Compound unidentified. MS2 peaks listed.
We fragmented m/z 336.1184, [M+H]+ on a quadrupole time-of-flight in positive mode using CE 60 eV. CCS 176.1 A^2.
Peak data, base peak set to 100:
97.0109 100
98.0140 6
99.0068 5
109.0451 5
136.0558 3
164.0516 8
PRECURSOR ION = C16H19FN3O2S+
DIAGNOSTIC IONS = 109.0451 = fluorobenzyl
FORMULA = C16H18FN3O2S
SMILES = Cc1cc(NCC(=O)N(C)Cc2cccs2)c(C(N)=O)cc1F
NAME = 5-fluoro-4-methyl-2-[({methyl[(thiophen-2-yl)methyl]carbamoyl}methyl)amino]benzamide
